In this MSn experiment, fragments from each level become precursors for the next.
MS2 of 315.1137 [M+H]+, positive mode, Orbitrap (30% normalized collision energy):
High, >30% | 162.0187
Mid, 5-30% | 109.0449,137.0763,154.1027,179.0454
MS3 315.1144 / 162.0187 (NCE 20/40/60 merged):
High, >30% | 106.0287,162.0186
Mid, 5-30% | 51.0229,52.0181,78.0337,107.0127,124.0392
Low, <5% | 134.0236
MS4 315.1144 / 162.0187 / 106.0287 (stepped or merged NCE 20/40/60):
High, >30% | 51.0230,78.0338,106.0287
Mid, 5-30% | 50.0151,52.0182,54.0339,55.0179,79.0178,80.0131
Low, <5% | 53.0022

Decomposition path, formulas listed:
C17H16FN2O3+, minus C9H12FN gives C8H4NO3+, minus C2O2 gives C6H4NO+
Question: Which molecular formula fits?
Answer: C17H15FN2O3
Question: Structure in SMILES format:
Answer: CC(CNC(=O)c1cccc2[nH]c(=O)oc12)c1cccc(F)c1
